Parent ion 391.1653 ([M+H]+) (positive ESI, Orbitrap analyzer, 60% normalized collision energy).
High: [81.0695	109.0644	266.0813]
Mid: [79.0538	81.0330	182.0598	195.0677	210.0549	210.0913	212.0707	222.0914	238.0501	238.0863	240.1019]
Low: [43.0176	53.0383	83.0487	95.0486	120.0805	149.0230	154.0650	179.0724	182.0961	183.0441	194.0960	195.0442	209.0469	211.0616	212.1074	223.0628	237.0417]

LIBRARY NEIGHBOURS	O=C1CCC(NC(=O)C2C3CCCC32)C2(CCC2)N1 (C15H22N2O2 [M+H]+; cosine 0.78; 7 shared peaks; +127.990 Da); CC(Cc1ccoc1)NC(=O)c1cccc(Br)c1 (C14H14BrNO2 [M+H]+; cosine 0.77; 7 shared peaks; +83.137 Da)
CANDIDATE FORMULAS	C23H22N2O4 (+0.2 ppm), C18H25F3N2O2S (-2.2 ppm), C18H23ClN6O2 (+2.4 ppm), C10H27ClN8O4S (+4.0 ppm); 61 CHNOPSFCl formulas within 5 ppm
FORMULA	C23H22N2O4
NAME	10-ETHYL-N-[1-(2-FURYL)-2-PROPANYL]-11-OXO-10,11-DIHYDRODIBENZO[B,F][1,4]OXAZEPINE-8-CARBOXAMIDE
SMILES	CCN1C(=O)c2ccccc2Oc2ccc(C(=O)NC(C)Cc3ccco3)cc21
